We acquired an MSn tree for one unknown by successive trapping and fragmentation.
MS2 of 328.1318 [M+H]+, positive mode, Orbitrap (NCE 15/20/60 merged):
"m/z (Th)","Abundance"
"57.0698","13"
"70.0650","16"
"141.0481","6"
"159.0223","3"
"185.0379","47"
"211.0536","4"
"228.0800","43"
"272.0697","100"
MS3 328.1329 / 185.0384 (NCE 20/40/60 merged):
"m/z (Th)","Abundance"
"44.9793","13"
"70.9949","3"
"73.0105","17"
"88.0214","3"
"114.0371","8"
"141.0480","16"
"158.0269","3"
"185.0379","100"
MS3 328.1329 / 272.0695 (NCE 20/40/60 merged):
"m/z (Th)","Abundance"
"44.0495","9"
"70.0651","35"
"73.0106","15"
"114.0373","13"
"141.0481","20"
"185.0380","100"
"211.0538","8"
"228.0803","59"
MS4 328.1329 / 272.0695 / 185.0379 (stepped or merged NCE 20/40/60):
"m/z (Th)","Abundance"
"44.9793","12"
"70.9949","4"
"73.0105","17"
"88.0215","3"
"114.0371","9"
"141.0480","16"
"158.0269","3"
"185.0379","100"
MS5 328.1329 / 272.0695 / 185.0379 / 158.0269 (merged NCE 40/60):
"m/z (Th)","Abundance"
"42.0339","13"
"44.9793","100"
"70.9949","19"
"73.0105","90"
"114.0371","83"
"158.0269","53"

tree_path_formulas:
C14H22N3O4S+, minus C7H13NO2 gives C7H9N2O2S+
C14H22N3O4S+, minus C4H8 gives C10H14N3O4S+, minus C3H5NO2 gives C7H9N2O2S+, minus CHN gives C6H8NO2S+
1. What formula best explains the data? C14H21N3O4S
2. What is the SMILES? O=C(O)c1sc(N2CCN(C(=O)OC(C)(C)C)CC2)nc1C
